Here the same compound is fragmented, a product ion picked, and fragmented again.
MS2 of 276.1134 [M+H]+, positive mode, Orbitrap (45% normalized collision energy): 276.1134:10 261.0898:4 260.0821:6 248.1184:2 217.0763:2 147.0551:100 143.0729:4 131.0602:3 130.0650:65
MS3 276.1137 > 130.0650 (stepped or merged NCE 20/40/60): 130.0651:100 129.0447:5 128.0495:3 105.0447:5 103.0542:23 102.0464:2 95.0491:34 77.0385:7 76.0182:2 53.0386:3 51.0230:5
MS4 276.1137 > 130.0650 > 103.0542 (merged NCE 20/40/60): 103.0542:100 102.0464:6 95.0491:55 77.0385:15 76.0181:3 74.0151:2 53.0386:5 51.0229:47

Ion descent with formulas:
C17H14N3O+ -(C8H6N2O)-> C9H8N+ -(CHN)-> C8H7+
Which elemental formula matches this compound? C17H13N3O. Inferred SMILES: Cn1cc(C=C2C(=O)Nc3cccnc32)c2ccccc21.
